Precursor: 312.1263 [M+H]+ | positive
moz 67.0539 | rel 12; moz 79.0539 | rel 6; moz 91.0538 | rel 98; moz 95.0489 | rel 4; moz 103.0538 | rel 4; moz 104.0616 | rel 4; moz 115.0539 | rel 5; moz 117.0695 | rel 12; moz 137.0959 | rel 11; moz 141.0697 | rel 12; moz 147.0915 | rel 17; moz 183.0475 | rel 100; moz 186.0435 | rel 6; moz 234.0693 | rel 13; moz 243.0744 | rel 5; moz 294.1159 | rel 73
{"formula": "C15H21NO4S", "precursor_ion": "C15H22NO4S+", "fragments": "294.1159 C15H20NO3S+, 183.0475 C9H11O2S+, 117.0695 C9H9+, 104.0616 C8H8+, 103.0538 C8H7+, 91.0538 C7H7+, 79.0539 C6H7+, 67.0539 C5H7+", "smiles": "OC(=O)C1CCC(NS(=O)(=O)c2ccc(C(C)C)cc2)C1", "instrument": "Orbitrap ID-X", "collision_energy": "stepped or merged NCE 15/20/60"}
